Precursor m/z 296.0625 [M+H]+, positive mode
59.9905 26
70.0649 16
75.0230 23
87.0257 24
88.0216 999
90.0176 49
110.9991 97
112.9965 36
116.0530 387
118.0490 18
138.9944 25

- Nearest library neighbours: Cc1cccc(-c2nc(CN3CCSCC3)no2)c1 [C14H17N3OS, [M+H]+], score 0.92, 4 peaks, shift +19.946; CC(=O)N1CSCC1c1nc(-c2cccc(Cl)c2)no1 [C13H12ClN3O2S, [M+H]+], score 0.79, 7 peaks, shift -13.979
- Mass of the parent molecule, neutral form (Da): 295.0546
- What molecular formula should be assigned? C13H14ClN3OS
- Elemental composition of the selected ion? C13H15ClN3OS+
- Write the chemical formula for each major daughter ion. 116.0530 C5H10NS+; 110.9991 C6H4Cl+; 88.0216 C3H6NS+
- Please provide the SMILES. Clc1ccc(-c2nc(CN3CCSCC3)no2)cc1
- What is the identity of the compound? 4-{[5-(4-chlorophenyl)-1,2,4-oxadiazol-3-yl]methyl}thiomorpholine
- Instrument: Bruker timsTOF Pro 2
- Collision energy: 60 eV
- CCS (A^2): 170.7
